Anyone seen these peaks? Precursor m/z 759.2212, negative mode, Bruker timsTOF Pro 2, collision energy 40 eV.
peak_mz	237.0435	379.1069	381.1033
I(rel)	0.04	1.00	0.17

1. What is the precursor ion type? [2M-H]-
2. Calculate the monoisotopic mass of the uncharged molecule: 380.1139
3. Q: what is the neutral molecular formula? C18H21ClN2O5
4. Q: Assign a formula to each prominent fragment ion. 379.1069 C18H20ClN2O5-, 237.0435 C11H10ClN2O2-
5. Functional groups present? carboxylic acid; amide; lactam; benzene ring; aryl chloride
6. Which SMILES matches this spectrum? O=C(O)CC1(NC(=O)c2ccc(Cl)c(N3CCCC3=O)c2)CCOCC1
7. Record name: 2-{4-[4-chloro-3-(2-oxopyrrolidin-1-yl)benzamido]oxan-4-yl}acetic acid
